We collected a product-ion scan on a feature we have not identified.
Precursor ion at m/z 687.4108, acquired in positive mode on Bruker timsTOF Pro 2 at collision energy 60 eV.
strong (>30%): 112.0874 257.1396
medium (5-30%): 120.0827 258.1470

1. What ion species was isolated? [2M+H]+
2. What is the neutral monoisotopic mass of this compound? 343.2008
3. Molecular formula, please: C18H25N5O2
4. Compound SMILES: n1cc(NC(=O)NCc2ccc(CN3CCOCC3)cc2)cn1CC
